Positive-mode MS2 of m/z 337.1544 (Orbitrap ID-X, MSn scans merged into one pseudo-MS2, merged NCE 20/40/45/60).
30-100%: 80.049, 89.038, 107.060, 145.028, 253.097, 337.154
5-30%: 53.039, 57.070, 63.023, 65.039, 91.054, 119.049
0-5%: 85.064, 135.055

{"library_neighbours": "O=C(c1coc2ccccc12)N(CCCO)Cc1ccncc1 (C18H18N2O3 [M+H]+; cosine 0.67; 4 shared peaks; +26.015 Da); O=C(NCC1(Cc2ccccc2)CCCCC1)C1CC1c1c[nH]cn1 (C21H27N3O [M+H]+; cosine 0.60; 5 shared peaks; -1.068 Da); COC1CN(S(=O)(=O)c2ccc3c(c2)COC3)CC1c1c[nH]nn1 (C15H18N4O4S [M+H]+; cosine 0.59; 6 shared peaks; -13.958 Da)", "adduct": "[M+H]+", "neutral_mass": "336.1474", "candidate_formulas": "C20H20N2O3 (-0.8 ppm), C16H24F3O2P (+1.6 ppm), C13H26ClN4O2P (-3.2 ppm); 26 CHNOPSFCl formulas within 5 ppm", "formula": "C20H20N2O3", "diagnostic_ions": "57.070 = butyl cation", "rdbe": "12", "smiles": "CC(C)CC(=O)Nc1ccc(NC(=O)c2cc3ccccc3o2)cc1"}
